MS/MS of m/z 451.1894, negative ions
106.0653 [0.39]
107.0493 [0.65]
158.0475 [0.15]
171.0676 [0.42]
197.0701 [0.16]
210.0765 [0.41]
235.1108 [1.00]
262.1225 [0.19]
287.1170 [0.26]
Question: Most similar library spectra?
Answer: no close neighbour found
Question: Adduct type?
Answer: [M-H]-
Question: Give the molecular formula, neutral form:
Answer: C26H24N6O2
Question: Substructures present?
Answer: amide, benzene ring
Question: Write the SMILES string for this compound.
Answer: c1ccccc1COc1ccccc1C1C(C(=O)Nc2ccccc2C)=C(C)Nc2nnnn21
Question: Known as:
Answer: 7-[2-(benzyloxy)phenyl]-5-methyl-N-(2-methylphenyl)-4,7-dihydrotetraazolo[1,5-a]pyrimidine-6-carboxamide
Question: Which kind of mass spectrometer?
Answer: Orbitrap ID-X
Question: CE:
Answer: NCE 30
